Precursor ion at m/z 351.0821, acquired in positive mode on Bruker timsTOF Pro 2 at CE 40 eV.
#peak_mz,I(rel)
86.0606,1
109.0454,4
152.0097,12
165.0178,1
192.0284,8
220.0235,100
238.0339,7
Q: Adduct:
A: [M+H]+
Q: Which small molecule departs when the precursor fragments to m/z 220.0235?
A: C5H9NO3
Q: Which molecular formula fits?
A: C16H15FN2O4S
Q: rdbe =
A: 10
Q: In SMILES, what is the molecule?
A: O=C(O)C1CN(C(=O)c2csc(Cc3ccccc3F)n2)CCO1
